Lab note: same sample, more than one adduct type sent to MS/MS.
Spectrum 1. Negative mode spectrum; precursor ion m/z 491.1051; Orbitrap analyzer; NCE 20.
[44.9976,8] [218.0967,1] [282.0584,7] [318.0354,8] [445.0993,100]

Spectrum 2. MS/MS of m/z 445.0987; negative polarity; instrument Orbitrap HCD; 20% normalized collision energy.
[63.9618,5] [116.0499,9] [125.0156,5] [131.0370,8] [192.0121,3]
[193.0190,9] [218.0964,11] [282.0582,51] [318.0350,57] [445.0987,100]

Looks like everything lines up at 446.1069 from 491.1051 as [M+HCOO]-, 446.1060 from 445.0987 as [M-H]- neutral.
So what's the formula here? C22H23ClN2O4S. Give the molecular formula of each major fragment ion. from the [M+HCOO]- precursor, 445.0993 C22H22ClN2O4S-, 318.0354 C16H13ClNO2S-, 282.0584 C16H12NO2S-. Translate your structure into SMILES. O=C(Cn1cc(S(=O)(=O)Cc2ccccc2Cl)c2ccccc21)NCC1CCCO1.
